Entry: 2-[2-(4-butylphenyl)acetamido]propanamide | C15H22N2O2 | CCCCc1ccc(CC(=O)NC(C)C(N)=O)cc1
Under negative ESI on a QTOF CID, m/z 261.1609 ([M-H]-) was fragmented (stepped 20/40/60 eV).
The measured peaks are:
87.056 (657) 113.036 (1000) 130.043 (76) 147.120 (109) 173.098 (279) 174.106 (23) 261.159 (128)
CCS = 173.6
